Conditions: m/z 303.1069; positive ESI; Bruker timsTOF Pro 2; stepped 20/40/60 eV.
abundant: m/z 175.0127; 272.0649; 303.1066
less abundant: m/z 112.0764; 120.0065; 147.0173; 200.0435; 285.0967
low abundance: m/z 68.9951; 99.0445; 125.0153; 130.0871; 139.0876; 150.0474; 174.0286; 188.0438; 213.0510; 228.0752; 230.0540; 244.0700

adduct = [M+H]+
formula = C12H13F3N4O2
smiles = CN1CC(NC(=O)c2cnc(C(F)(F)F)nc2)CCC1=O
